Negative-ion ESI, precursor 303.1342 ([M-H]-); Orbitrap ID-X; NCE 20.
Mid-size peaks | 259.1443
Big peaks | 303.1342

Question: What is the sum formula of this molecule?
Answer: C16H20N2O4
Question: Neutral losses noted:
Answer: CO2 (carbon dioxide) to 259.1443
Question: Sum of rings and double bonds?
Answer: 8
Question: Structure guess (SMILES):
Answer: CCC(=O)Nc1cccc(C(=O)N2CCCC(C(=O)O)C2)c1
